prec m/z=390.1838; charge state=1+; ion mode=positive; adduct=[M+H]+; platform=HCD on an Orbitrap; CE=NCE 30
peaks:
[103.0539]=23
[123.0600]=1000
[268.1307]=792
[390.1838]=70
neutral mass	389.1764
formula	C21H20FN7
precursor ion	C21H21FN7+
name	ilginatinib
smiles	CC(Nc1cc(-c2cnn(C)c2)cc(Nc2cnccn2)n1)c1ccc(F)cc1
